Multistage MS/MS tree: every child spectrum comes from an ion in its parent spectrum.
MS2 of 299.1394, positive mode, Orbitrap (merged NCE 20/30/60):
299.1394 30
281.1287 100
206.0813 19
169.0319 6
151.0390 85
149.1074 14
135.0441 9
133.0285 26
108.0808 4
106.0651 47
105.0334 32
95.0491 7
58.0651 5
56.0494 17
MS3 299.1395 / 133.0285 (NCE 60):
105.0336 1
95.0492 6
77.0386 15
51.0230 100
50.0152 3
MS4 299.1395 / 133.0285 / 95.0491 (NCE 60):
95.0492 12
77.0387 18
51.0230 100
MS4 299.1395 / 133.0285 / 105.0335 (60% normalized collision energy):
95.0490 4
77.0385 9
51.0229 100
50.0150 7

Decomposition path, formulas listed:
C17H19N2O3+, minus C9H14N2O gives C8H5O2+, minus CO gives C7H5O+
Adduct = [M+H]+
Formula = C17H18N2O3
Smiles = O=C(O)c1cccc2c1OCCN(CCc1cccnc1)C2
